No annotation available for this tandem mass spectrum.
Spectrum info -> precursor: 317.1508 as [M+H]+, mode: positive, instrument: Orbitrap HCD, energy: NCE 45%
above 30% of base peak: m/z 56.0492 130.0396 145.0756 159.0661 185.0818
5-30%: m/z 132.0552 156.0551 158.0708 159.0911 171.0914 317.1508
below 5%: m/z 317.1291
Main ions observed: 185.0818 C10H9N4+, 159.0661 C8H7N4+, 145.0756 C9H9N2+, 130.0396 C7H4N3+, 56.0492 C3H6N+
Neutral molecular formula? C18H16N6
Which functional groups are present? benzene ring; pyridine; imidazole; pyrimidine
Suggested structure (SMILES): Cc1nc2ccccc2n1C1CN(c2ncnc3ncccc23)C1
